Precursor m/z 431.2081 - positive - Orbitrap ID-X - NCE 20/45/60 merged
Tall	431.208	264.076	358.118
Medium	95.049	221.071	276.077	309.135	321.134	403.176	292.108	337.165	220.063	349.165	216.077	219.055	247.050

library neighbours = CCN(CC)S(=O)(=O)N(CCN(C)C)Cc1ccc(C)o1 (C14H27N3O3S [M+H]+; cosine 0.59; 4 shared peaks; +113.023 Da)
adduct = [M+H]+
formula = C25H26N4O3
precursor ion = C25H27N4O3+
fragments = 358.118 C21H16N3O3+; 264.076 C15H10N3O2+; 95.049 C6H7O+
smiles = CCN(CC)c1nc2cc(C(=O)NCc3ccc(C)o3)ccc2c(=O)n1-c1ccccc1
